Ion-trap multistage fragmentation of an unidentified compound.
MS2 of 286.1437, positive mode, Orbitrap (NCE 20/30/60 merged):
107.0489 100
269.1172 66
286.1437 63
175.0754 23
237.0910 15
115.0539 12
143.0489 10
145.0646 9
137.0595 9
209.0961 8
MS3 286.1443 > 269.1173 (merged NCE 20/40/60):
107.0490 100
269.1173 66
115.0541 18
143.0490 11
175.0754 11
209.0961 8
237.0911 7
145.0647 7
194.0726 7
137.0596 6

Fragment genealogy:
C17H20NO3+ -(H3N)-> C17H17O3+
1. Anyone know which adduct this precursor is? [M+H]+
2. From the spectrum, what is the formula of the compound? C17H19NO3
3. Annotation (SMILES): c1c(O)c(OC)cc2c1C(Cc1ccc(O)cc1)NCC2
4. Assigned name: Coclaurine
